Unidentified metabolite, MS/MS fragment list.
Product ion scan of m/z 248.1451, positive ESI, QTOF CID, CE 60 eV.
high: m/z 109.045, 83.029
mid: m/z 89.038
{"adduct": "[M+H-NH3]+", "precursor_ion": "C15H19FNO+", "fragments": "109.045 C7H6F+; 89.038 C7H5+", "formula": "C15H21FN2O", "groups": "amide; primary amine; benzene ring; aryl fluoride", "smiles": "CCN(Cc1cccc(F)c1)C(=O)CC1(N)CCC1"}
